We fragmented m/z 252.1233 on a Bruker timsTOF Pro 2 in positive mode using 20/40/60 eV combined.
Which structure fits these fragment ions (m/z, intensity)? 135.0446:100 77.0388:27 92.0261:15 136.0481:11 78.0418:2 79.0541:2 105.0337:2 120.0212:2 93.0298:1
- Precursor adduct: [M+H]+
- Going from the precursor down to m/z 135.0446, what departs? C5H11NO2
- What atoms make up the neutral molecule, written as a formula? C13H17NO4
- Structure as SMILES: COc1ccccc1C(=O)NC(C(=O)O)C(C)C
